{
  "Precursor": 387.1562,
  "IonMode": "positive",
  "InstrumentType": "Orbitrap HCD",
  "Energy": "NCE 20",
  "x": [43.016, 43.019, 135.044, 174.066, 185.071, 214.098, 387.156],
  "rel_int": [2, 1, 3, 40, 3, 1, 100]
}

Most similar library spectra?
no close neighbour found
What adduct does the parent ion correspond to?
[M+H]+
Provide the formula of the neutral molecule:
C21H18N6O2
Candidate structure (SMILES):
Cc1c(C(=O)N2CC(c3nc(-c4ccncc4)no3)C2)cnn1-c1ccccc1
